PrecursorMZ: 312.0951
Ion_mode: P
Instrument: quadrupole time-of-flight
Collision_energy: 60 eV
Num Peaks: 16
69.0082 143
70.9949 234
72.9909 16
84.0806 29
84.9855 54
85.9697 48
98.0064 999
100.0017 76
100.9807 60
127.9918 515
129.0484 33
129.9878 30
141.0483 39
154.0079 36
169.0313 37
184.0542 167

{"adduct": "[M+H]+", "candidate_formulas": "C12H17N5OS2 (+1.2 ppm), C9H10FN9O3 (-4.0 ppm), C20H10FN3 (+6.3 ppm), C12H11F6N3 (+6.8 ppm), C11H16ClF2N3O3 (+9.6 ppm); 50 CHNOPSFCl formulas within 10 ppm", "formula": "C12H17N5OS2", "fragments": "184.0542 C7H10N3OS+, 127.9918 C3H2N3OS+, 98.0064 C4H4NS+", "groups": "urea; thiazole", "smiles": "CN(Cc1cscn1)C(=O)Nc1nnc(C(C)(C)C)s1", "name": "1-(5-tert-butyl-1,3,4-thiadiazol-2-yl)-3-methyl-3-[(1,3-thiazol-4-yl)methyl]urea"}
